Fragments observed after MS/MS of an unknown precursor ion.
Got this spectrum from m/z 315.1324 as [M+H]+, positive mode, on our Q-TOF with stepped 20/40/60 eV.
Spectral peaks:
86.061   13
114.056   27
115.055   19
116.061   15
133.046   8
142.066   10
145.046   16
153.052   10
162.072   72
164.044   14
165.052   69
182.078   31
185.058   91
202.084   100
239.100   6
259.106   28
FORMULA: C15H17F3N2O2
GROUPS: amide; benzene ring; trifluoromethyl
SMILES: CCC(=O)NCC(=O)NC1CC1c1ccccc1C(F)(F)F
NAME: N-[({2-[2-(trifluoromethyl)phenyl]cyclopropyl}carbamoyl)methyl]propanamide
